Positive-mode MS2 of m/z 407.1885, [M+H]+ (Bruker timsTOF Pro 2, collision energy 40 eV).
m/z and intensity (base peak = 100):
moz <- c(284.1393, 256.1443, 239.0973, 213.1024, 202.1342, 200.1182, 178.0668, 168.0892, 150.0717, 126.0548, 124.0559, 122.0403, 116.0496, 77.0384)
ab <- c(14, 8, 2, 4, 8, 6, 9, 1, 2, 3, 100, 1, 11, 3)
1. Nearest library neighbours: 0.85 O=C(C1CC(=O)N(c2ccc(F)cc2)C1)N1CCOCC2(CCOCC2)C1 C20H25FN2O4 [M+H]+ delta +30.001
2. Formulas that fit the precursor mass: C23H23FN4O2 (+1.8 ppm), C14H30Cl2F2N6O (-3.4 ppm), C18H21F3N8 (-7.1 ppm), C13H27N8O5P (-7.3 ppm); 127 CHNOPSFCl formulas within 10 ppm
3. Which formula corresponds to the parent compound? C23H23FN4O2
4. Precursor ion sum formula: C23H24FN4O2+
5. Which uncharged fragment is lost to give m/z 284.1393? C7H6FN
6. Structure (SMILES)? N#Cc1ccc(CN2CCN(C(=O)C3CC(=O)N(c4ccccc4F)C3)CC2)cc1
